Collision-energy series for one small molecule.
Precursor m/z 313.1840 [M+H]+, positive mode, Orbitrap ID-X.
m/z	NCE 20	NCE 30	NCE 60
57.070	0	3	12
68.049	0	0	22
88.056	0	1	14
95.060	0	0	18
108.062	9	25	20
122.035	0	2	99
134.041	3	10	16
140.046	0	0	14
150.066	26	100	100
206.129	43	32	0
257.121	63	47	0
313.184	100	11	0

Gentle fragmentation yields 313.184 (C15H23F2N4O+) as the main ion, while stronger fragmentation makes 150.066 (C7H8N3O+) the main ion.
{"fragments": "257.121 C11H15F2N4O+; 206.129 C11H16N3O+; 150.066 C7H8N3O+; 134.041 C5H6F2NO+; 108.062 C4H8F2N+; 88.056 C4H7FN+; 68.049 C4H6N+; 57.070 C4H9+", "formula": "C15H22F2N4O", "smiles": "CCC(C)n1ncc(NC(=O)N2CCC(F)(F)C2)c1C1CC1"}
